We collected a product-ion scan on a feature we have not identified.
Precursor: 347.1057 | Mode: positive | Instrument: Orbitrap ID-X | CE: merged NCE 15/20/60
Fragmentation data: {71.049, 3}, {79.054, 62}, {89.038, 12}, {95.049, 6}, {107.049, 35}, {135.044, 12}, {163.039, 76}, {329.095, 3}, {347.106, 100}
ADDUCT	[M+H]+
PRECURSOR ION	C17H19N2O4S+
FORMULA	C17H18N2O4S
SMILES	O=C(O)Cc1cccc(C(=O)Nc2ncc(CC3CCCO3)s2)c1
